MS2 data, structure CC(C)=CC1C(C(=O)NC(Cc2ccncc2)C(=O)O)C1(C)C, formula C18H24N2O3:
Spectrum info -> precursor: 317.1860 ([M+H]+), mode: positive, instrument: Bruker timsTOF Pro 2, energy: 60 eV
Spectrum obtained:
# + (<5%)
77.039,80.050,94.066
# ++ (5-30%)
93.058,106.065,122.061
# +++ (>30%)
104.050,150.056
CCS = 255.1
